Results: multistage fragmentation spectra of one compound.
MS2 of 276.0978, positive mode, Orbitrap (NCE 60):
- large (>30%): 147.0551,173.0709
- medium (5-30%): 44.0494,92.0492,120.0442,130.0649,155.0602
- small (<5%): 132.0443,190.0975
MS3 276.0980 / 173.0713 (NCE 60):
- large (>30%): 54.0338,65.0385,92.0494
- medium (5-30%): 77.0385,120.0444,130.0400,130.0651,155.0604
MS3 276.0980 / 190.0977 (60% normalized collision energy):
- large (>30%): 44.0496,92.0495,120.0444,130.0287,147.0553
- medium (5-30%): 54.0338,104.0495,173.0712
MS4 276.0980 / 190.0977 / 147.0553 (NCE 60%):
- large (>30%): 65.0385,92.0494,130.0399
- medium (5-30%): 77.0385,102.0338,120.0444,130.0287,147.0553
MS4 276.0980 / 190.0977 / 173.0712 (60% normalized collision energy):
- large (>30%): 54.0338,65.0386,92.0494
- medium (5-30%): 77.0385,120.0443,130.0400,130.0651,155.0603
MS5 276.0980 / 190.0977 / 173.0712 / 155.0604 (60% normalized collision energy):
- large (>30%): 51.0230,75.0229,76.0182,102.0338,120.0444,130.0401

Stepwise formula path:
C13H14N3O4+, minus C3H5NO3 gives C10H9N2O+
C13H14N3O4+, minus C3H2O3 gives C10H12N3O+, minus C2H5N gives C8H7N2O+
C13H14N3O4+, minus C3H2O3 gives C10H12N3O+, minus H3N gives C10H9N2O+, minus H2O gives C10H7N2+
Adduct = [M+H]+
Formula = C13H13N3O4
Class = Organoheterocyclic compounds > Diazanaphthalenes > Benzodiazines
Smiles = CC(NC(=O)CC(=O)O)c1nc(=O)c2ccccc2[nH]1
